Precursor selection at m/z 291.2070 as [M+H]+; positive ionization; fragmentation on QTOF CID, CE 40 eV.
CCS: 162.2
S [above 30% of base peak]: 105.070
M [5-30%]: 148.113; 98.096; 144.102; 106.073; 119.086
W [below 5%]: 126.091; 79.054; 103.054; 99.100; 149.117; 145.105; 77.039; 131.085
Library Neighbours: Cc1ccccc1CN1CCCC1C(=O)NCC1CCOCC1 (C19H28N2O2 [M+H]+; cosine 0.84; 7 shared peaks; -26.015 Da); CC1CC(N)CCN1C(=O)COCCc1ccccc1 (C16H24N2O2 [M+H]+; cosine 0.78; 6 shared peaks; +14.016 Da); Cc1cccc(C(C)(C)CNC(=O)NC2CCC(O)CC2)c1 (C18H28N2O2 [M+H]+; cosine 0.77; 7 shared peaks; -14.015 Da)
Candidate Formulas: C17H26N2O2 (+1.0 ppm), C14H27FN2O3 (-2.9 ppm), C12H27ClN6 (+4.0 ppm), C16H31ClO2 (-5.3 ppm), C10H23FN8O (+6.3 ppm); 8 CHNOPSFCl formulas within 10 ppm
Formula: C17H26N2O2
Fragments: 148.113 C10H14N+, 144.102 C7H14NO2+, 119.086 C9H11+, 105.070 C8H9+, 98.096 C6H12N+
Name: N-(2-hydroxyethyl)-3-methyl-N-(2-phenylethyl)piperidine-3-carboxamide
Smiles: C1CNCC(C)(C(=O)N(CCO)CCc2ccccc2)C1
